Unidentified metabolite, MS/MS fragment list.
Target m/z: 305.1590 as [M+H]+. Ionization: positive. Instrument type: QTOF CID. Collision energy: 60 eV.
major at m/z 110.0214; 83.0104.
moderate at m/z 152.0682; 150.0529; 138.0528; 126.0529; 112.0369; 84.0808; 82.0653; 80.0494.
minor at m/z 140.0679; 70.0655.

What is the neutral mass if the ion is [M+H]+? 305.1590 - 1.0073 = 304.1517 Da.
Even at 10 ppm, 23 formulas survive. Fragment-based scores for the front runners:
C10H20F4N4O2 -1.7 ppm, 88%
C13H19F3N4O +2.1 ppm, 100%
C11H24F3N2O2P -3.4 ppm, 88%
Formula C13H19F3N4O matches the most product ion signal (+2.1 ppm, 5 rings plus double bonds).
Identify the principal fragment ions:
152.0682 C6H9F3N+, loss of C7H11N3O
126.0529 C4H7F3N+, loss of C9H13N3O
110.0214 C3H3F3N+, loss of C10H17N3O
83.0104 C2H2F3+, loss of C11H18N4O
82.0653 C5H8N+, loss of C8H12F3N3O
Cleaved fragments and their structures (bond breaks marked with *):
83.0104 *CC(F)(F)F
Taken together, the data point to 1-[(5-cyclopropyl-1,2,4-oxadiazol-3-yl)methyl]-4-(2,2,2-trifluoroethyl)-1,4-diazepane (C13H19F3N4O; FC(F)(F)CN1CCCN(Cc2noc(C3CC3)n2)CC1).
